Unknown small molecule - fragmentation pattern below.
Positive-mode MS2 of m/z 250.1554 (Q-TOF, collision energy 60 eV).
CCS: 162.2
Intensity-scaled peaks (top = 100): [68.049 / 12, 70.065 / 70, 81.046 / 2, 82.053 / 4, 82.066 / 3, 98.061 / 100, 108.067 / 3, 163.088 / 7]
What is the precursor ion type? [M+H-CH3OH]+
Neutral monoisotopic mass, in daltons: 281.1739
What's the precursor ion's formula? C13H20N3O2+
Top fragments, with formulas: 98.061 C5H8NO+; 70.065 C4H8N+; 68.049 C4H6N+
Peak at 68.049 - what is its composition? C4H6N+
Identify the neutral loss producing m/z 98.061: C8H12N2O
Which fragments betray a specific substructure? 70.065 = pyrrolinium (proline/pyrrolidine immonium)
Assigned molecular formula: C14H23N3O3
Anyone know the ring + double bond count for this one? 5
Which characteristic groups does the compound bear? amide; methoxy; pyrrolidine
Structure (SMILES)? CCC(CC)(OC)c1noc(C2CCN(C(C)=O)C2)n1
Title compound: 1-{3-[3-(3-methoxypentan-3-yl)-1,2,4-oxadiazol-5-yl]pyrrolidin-1-yl}ethan-1-one
